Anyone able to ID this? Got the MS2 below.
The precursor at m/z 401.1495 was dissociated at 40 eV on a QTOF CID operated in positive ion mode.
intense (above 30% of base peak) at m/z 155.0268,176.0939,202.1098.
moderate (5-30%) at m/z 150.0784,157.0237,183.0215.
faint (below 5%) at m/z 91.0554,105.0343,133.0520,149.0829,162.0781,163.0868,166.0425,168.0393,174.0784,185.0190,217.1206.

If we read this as [M+H]+, the neutral should be 401.1495 - 1.0073 = 400.1422 Da.
149 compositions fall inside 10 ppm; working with C19H21ClN6O2 (+1.9 ppm; RDBE 12).
Here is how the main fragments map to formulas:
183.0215 C9H8ClO2+, loss of C10H14N6
176.0939 C8H10N5+, loss of C11H12ClNO2
166.0425 C9H9ClN+, loss of C10H13N5O2
155.0268 C8H8ClO+, loss of C11H14N6O
Suggested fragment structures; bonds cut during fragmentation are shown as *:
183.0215 *C(C(=O)OC)c1ccccc1Cl
155.0268 *C(=O)C(*)c1ccccc1Cl
Answer: C19H21ClN6O2, c12ncnc(N3CCN(C(C(=O)OC)c4ccccc4Cl)CC3)c1cnn2C
Exact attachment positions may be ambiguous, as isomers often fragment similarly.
